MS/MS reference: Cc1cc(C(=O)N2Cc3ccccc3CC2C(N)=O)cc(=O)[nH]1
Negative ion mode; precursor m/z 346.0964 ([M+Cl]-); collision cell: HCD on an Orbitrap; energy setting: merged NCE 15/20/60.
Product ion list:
large, >30%	310.1191
medium, 5-30%	108.0448 41.9980
